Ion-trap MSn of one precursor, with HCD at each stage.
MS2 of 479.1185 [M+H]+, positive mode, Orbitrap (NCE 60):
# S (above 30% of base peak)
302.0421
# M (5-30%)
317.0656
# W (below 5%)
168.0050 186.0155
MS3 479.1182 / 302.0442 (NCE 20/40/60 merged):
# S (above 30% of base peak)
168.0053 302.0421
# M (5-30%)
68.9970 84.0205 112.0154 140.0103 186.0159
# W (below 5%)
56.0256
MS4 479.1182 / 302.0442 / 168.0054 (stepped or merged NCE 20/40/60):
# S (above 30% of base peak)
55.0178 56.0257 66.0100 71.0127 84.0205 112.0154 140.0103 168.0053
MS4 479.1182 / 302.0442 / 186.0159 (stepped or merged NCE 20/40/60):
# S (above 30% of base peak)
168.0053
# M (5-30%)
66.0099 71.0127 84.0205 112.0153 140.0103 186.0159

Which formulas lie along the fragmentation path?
C22H23O12+, minus C7H13O5 gives C15H10O7+
- Give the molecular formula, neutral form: C22H22O12
- Biosynthetic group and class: Shikimates and Phenylpropanoids / Flavonoids / Flavones
- Report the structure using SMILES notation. COc1c(OC2OC(CO)C(O)C(O)C2O)cc2oc(-c3ccc(O)c(O)c3)cc(=O)c2c1O
- Record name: Nepitrin
